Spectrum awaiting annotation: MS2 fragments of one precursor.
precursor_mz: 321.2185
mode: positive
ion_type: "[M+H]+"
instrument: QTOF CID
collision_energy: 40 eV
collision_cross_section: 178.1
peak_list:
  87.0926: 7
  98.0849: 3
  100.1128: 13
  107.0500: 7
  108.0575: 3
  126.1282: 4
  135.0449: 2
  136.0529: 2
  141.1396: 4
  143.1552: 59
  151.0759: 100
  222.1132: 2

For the [M+H]+ case the neutral comes to 321.2185 - 1.0073 = 320.2112 Da.
Within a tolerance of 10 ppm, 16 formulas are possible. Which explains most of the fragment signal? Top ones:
C18H28N2O3 +3.8 ppm, 100%
C12H29N6O2P +7.1 ppm, 96%
C15H30ClFN4 -9.6 ppm, 96%
Scoring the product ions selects C18H28N2O3 (mass error +3.8 ppm, RDBE 6).
Can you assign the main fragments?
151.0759 C9H11O2+, loss of C9H18N2O
143.1552 C8H19N2+, loss of C10H10O3
141.1396 C8H17N2+, loss of C10H12O3
126.1282 C8H16N+, loss of C10H13NO3
107.0500 C7H7O+, loss of C11H22N2O2; hydroxybenzyl
100.1128 C6H14N+, loss of C12H15NO3
87.0926 C4H11N2+, loss of C14H18O3
Product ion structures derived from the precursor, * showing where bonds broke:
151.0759 *Cc1ccc(OC)c(OC)c1
143.1552 *N1CCN(C)CC1C(C)C
141.1396 *N1CCN(C)CC1C(C)C
126.1282 *CCN(C)CC(*)C(C)C
Final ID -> N1(C(=O)Cc2ccc(OC)c(OC)c2)CCN(C)CC1C(C)C | C18H28N2O3
